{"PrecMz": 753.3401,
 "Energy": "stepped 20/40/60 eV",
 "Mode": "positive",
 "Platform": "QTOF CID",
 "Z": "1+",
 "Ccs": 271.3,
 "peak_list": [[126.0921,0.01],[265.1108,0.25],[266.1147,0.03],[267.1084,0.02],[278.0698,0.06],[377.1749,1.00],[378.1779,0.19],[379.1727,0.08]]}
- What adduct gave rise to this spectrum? [2M+H]+
- What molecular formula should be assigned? C19H25ClN4O2
- Top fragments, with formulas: 278.0698 C13H13ClN3O2+, 265.1108 C14H18ClN2O+
- What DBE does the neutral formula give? 9
- So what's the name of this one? 3-chloro-4-(2-methylpiperidine-1-carbonyl)-N-{[3-(propan-2-yl)-1,2,4-oxadiazol-5-yl]methyl}aniline
- Assigned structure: CC(C)c1noc(CNc2ccc(C(=O)N3CCCCC3C)c(Cl)c2)n1
